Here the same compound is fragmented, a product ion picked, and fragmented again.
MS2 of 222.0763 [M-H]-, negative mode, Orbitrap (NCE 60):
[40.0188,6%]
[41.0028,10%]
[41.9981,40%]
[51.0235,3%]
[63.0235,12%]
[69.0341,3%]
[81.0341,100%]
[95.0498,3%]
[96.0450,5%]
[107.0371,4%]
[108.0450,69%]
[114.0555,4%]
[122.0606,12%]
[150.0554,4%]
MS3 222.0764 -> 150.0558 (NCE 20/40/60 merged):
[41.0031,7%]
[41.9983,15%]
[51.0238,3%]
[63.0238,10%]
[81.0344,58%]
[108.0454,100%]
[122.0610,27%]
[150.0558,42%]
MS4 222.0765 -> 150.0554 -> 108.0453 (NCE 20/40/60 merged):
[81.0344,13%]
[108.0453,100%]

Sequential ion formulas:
C11H12NO4- -(C3H4O2)-> C8H8NO2- -(C2H2O)-> C6H6NO-
Question: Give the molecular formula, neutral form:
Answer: C11H13NO4
Question: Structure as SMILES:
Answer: Cc1occc1C(=O)NC1(C(=O)O)CCC1
